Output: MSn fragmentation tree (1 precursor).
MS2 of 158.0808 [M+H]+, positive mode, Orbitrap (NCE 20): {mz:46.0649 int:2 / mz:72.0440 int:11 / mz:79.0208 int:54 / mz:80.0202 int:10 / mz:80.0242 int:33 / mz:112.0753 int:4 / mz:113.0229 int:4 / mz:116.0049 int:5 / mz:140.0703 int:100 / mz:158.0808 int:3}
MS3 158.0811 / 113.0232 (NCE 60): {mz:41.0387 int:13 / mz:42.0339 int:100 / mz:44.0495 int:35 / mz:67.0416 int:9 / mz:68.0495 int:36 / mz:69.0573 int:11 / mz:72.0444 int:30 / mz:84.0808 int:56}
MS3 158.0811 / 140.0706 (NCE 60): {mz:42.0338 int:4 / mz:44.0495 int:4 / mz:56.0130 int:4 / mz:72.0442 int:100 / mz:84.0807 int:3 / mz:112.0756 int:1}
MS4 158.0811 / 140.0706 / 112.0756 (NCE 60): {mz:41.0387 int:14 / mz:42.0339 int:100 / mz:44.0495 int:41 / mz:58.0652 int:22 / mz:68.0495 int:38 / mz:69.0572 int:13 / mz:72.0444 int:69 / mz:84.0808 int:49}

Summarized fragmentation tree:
C7H12NO3+, minus C2H7N gives C5H5O3+
C7H12NO3+, minus H2O gives C7H10NO2+, minus CO gives C6H10NO+
formula: C7H11NO3
smiles: CN(C)C(=O)C1CC1C(=O)O
